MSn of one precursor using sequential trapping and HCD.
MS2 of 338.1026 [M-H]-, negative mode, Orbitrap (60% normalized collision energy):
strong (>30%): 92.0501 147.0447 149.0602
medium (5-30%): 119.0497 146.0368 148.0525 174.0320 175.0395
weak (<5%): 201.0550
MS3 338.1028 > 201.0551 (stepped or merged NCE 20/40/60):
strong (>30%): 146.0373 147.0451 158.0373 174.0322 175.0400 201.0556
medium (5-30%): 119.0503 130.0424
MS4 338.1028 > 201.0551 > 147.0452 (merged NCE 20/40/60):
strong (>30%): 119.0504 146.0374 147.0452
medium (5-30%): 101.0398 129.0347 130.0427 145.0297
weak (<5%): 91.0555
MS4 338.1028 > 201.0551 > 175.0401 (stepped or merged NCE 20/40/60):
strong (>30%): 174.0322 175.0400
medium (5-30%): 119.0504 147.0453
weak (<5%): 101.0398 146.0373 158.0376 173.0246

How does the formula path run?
C19H16NO5- -(C7H7NO2)-> C12H9O3- -(C3H2O)-> C9H7O2-
C19H16NO5- -(C7H7NO2)-> C12H9O3- -(C2H2)-> C10H7O3-
Empirical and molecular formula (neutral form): C19H17NO5. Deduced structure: O=C(O)c1ccc(NC(=O)C2CC2c2ccc3c(c2)OCCO3)cc1.
